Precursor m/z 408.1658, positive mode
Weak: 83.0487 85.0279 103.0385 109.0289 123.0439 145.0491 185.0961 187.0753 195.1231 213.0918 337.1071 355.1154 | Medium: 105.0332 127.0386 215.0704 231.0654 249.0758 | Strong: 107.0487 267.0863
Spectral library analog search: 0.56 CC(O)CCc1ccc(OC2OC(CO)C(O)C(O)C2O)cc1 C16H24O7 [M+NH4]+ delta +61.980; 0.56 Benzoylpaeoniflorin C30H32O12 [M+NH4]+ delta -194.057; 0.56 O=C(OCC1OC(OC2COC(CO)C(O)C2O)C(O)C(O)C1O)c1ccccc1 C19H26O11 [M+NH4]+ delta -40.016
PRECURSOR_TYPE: [M+NH4]+
Computed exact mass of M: 390.1315
Which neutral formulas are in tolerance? C21H26O3S2 (-0.9 ppm), C20H22O8 (+1.3 ppm), C21H24ClFN2S (-3.3 ppm); 71 CHNOPSFCl formulas within 5 ppm
Which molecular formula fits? C20H22O8
List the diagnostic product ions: 105.0332 = benzoyl
Classify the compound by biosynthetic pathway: Shikimates and Phenylpropanoids; Phenolic acids (C6-C1)
Detected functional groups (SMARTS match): ester; alcohol; glycoside; benzene ring
What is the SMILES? c1ccc(CO)c(OC2OC(COC(=O)c3ccccc3)C(O)C(O)C2O)c1
Exam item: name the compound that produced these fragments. Populin
Most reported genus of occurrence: Populus
Which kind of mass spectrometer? Orbitrap ID-X
Collision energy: 20% (normalized)
